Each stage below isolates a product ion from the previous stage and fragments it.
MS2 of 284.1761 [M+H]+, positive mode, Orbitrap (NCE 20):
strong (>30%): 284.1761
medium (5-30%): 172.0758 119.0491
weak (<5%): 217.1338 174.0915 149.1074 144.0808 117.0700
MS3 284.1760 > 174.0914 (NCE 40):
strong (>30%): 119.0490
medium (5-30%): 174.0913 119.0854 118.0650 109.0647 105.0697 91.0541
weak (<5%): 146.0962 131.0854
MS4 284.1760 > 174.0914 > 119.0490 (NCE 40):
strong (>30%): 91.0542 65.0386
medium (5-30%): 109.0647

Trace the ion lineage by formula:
C17H22N3O+ -(C6H10N2)-> C11H12NO+ -(C3H5N)-> C8H7O+
Top-ranked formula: C17H21N3O
Assigned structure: Cc1ccc(-c2nc(CN3CC4CNCC4C3)co2)cc1
